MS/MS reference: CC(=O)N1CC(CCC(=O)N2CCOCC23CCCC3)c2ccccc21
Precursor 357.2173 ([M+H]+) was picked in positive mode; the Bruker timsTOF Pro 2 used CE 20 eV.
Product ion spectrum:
[130.065,6] [142.123,14] [172.076,10] [174.092,17] [216.102,10] [218.082,5] [235.144,6] [259.145,100] [277.155,62] [357.217,17]
